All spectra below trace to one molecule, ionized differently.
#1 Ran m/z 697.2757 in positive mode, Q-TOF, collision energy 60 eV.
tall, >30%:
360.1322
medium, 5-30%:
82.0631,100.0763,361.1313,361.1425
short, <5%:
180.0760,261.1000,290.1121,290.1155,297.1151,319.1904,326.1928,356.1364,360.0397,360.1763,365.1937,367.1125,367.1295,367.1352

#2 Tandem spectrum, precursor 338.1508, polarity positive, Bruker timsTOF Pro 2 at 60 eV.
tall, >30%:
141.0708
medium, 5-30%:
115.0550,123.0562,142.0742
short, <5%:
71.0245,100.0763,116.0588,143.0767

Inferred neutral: 337.1432 from 697.2757 as [2M+Na]+; 337.1435 from 338.1508 as [M+H]+
Identify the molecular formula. C19H19N3O3. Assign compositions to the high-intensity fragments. from the [2M+Na]+ precursor, 360.1322 C19H19N3NaO3+; 100.0763 C5H10NO+. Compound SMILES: O=C(Cc1cccc2ccccc12)NC1(c2ncon2)CCOCC1.
